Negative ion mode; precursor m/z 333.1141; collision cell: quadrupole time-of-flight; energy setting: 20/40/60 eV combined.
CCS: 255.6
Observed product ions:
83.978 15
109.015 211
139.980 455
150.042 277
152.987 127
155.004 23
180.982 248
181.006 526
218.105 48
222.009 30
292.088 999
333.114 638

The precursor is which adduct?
[M-H]-
Molecular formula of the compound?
C14H18N6O2S
rdbe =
9
Functional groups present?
amide; thioether
Compound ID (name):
N-(dicyclopropylmethyl)-2-({7-hydroxy-6-methyl-[1,2,4]triazolo[4,3-b][1,2,4]triazin-3-yl}sulfanyl)acetamide
Molecular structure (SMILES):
C1CC1C(NC(=O)CSc1nnc2nc(O)c(C)nn12)C1CC1
